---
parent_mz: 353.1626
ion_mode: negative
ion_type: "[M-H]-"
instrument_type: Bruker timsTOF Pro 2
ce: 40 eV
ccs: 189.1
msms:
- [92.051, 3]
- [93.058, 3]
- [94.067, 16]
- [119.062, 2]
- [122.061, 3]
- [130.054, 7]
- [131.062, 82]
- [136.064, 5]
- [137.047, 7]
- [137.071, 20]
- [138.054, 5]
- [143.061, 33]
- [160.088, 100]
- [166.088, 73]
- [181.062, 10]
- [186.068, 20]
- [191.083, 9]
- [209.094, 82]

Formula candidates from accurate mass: C19H22N4O3 (+1.9 ppm), C13H24F2N4O5 (-4.5 ppm), C17H19FN8 (-5.1 ppm), C14H20F2N8O (-8.3 ppm); 51 CHNOPSFCl formulas within 10 ppm. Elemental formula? C19H22N4O3. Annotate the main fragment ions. 209.094 C10H13N2O3-; 186.068 C10H8N3O-; 166.088 C9H12NO2-; 160.088 C9H10N3-; 143.061 C9H7N2-; 137.071 C7H9N2O-; 131.062 C8H7N2-; 94.067 C6H8N-. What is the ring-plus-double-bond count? 11. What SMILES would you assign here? C(C)OC(=O)c1c(C)[nH]c(C(=O)NCCc2nc3ccccc3[nH]2)c1C. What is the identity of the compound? ethyl 5-{[2-(1H-1,3-benzodiazol-2-yl)ethyl]carbamoyl}-2,4-dimethyl-1H-pyrrole-3-carboxylate.
